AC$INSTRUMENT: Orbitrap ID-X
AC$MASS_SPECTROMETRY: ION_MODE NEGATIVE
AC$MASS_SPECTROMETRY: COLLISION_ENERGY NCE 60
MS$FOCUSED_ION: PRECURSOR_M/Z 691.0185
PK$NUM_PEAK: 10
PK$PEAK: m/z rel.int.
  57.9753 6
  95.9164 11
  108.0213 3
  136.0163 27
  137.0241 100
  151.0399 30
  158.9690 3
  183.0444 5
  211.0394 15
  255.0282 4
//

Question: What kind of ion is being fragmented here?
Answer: [M-H]-
Question: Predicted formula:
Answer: C28H24N2O11S4
Question: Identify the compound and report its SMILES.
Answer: COc1ccc(C(=O)OC2C=COC=C3C2N2C(=O)C4(OC)SSSSC2(C(=O)N4C)C3O)cc1Oc1cc(C=O)ccc1O
